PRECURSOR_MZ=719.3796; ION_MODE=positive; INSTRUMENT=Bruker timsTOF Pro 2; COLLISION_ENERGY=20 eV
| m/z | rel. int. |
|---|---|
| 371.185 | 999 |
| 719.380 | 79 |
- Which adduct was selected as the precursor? [2M+Na]+
- Suggest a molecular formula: C21H24N4O
